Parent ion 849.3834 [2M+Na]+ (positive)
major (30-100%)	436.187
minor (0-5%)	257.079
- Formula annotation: C20H24FN7O2
- Functional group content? urea, benzene ring, aryl fluoride
- Any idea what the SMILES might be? CC(C)C(NC(=O)NC1CCC(c2ccc(F)cc2)C1)c1nc(-c2nnc[nH]2)no1
- Instrument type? Bruker timsTOF Pro 2
- Which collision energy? 20/40/60 eV combined
- CCS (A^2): 278.3
